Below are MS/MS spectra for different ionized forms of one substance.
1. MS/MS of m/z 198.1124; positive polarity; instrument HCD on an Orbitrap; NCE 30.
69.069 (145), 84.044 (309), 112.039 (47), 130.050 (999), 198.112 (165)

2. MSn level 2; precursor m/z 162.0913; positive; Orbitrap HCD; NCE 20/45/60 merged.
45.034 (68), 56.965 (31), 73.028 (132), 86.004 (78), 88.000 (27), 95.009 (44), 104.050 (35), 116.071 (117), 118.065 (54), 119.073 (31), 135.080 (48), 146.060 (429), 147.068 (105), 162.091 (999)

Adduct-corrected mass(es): 197.1051 from 198.1124 as [M+H]+; 197.1052 from 162.0913 as [M+H-2H2O]+.
FORMULA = C10H15NO3
FRAGMENTS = from the [M+H-2H2O]+ precursor, 147.068 C9H9NO+, 146.060 C9H8NO+, 135.080 C9H11O+, 118.065 C8H8N+, 45.034 C2H5O+
SMILES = C1C(=O)N(C2CCCC2)CC1C(=O)O
NAME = 1-cyclopentyl-5-oxopyrrolidine-3-carboxylic acid
